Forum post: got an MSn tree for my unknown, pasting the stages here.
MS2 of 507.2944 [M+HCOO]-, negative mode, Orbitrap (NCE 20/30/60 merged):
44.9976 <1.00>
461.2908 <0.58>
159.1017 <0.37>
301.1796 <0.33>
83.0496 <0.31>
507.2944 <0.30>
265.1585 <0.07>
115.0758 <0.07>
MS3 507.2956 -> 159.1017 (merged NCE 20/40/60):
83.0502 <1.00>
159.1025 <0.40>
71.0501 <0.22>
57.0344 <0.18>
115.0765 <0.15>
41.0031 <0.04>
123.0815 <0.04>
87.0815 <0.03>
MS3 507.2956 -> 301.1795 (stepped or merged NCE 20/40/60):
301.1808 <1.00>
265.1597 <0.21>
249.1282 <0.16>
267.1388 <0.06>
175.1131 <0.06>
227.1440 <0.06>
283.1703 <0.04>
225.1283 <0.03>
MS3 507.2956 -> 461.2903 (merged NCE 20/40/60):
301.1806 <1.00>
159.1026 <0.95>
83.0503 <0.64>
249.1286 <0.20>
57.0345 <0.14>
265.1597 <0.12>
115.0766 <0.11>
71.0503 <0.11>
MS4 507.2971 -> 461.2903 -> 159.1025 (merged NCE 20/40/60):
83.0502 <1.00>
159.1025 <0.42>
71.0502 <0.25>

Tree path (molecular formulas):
C28H43O8- -(C20H28O5)-> C8H15O3-
C28H43O8- -(C9H18O5)-> C19H25O3-
C28H43O8- -(CH2O2)-> C27H41O6- -(C19H26O3)-> C8H15O3-
formula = C27H42O6
np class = Terpenoids; Steroids
smiles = CC(C)(O)CCC(O)C(C)(O)C1CC=C2C3=C(CCC21C)C1(C)CC(O)C(O)CC1C(=O)C3
name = Podecdysone B
reported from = Niedenzuella multiglandulosa
